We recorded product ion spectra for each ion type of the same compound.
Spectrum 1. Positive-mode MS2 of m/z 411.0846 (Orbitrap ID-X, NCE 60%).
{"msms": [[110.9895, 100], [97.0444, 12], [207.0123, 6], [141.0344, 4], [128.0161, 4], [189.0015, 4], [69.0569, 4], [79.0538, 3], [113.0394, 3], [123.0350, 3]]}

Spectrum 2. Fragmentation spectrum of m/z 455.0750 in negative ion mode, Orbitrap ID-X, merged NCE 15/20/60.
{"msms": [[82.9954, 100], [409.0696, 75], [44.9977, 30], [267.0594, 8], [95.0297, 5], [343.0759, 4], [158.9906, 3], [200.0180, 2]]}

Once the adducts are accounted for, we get 410.0773 from 411.0846 as [M+H]+, 410.0768 from 455.0750 as [M+HCOO]-.
1. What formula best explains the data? C18H19FN2O4S2
2. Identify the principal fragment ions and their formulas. from the [M+HCOO]- precursor, 409.0696 C18H18FN2O4S2-, 95.0297 C6H4F-, 82.9954 C4H3S-
3. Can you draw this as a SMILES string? c1(C(=O)NC2CC3CC2CN3S(=O)(=O)c2cc(F)ccc2OC)cccs1
